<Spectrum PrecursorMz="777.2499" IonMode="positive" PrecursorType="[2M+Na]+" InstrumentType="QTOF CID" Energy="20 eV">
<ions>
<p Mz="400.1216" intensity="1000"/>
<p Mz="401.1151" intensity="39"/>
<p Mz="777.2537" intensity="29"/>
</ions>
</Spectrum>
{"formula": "C20H19N5OS", "rdbe": "14"}
